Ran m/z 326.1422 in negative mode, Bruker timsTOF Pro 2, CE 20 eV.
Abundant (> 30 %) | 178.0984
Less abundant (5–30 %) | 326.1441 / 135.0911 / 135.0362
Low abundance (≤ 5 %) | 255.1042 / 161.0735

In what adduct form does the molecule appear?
[M-H]-
Empirical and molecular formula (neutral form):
C17H18FN5O
Report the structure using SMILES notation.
c1cc(F)cc(C#N)c1N1CC(C(N)=O)C(c2cnn(C)c2C)C1
